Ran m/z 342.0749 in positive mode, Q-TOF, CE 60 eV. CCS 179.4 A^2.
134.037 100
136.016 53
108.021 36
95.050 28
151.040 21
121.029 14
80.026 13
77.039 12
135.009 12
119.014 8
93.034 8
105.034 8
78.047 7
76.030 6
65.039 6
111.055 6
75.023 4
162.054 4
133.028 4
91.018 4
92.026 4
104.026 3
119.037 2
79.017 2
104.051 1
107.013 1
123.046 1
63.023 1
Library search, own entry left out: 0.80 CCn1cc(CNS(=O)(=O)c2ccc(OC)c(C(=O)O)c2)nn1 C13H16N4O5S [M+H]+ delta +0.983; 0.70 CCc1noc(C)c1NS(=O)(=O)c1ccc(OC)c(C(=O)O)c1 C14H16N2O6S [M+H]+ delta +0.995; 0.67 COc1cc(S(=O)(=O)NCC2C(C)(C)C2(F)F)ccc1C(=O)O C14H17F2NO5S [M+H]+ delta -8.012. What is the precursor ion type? [M+H]+. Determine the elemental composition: C13H15N3O6S. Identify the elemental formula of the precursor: C13H16N3O6S+. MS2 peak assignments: 151.040 C8H7O3+; 135.009 C7H3O3+; 134.037 C3H8N3OS+; 121.029 C7H5O2+; 119.014 C7H3O2+; 95.050 C6H7O+; 80.026 C3H2N3+; 77.039 C6H5+. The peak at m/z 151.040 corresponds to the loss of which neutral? C5H9N3O3S. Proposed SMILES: COc1cc(S(=O)(=O)NCCc2nc(C)no2)ccc1C(=O)O.
